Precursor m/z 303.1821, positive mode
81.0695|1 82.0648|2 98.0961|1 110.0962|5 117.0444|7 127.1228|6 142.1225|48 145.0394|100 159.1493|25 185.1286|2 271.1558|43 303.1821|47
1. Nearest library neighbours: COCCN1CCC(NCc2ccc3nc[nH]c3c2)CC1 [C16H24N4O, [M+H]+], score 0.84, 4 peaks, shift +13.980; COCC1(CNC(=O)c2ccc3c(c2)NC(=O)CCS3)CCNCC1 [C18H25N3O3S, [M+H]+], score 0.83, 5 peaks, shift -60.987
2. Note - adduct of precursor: [M+H]+
3. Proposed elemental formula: C16H22N4O2
4. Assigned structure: COCC1(CNC(=O)c2c[nH]c3ncccc23)CCNCC1
5. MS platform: Orbitrap ID-X
6. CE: NCE 20/30/60 merged
